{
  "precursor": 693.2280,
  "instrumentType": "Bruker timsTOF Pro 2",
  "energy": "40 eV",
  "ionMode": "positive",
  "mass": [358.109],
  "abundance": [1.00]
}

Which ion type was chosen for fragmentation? [2M+Na]+. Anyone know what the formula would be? C17H21NO4S.
